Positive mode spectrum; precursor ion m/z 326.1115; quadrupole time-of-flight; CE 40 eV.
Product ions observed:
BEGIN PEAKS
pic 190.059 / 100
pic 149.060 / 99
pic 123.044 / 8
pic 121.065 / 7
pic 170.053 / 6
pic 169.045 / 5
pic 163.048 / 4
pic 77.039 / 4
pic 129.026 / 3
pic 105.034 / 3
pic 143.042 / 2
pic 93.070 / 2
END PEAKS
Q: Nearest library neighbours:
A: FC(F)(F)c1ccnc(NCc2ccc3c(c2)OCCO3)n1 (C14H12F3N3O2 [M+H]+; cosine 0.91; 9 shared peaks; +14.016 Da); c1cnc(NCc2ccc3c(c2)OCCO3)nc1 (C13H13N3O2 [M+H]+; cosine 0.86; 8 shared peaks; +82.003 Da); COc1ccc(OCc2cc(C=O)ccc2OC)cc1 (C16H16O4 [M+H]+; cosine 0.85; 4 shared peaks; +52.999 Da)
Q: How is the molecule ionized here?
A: [M+H]+
Q: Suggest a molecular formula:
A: C15H14F3N3O2
Q: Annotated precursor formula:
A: C15H15F3N3O2+
Q: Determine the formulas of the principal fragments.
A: 190.059 C7H7F3N3+; 170.053 C7H6F2N3+; 149.060 C9H9O2+; 129.026 C5H3F2N2+; 123.044 C7H7O2+; 121.065 C8H9O+; 77.039 C6H5+
Q: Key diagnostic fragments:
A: 77.039 = phenyl
Q: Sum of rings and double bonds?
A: 9
Q: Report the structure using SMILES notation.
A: FC(F)(F)c1ccnc(N(C)Cc2ccc3c(c2)OCCO3)n1
